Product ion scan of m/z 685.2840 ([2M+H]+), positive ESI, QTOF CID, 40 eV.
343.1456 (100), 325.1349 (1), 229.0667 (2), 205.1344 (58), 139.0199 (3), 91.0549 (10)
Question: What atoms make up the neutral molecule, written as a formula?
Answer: C19H19FN2O3
Question: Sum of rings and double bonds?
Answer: 11
Question: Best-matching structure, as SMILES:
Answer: O=C1CC(CNC(=O)c2ccc(F)cc2O)CN1Cc1ccccc1
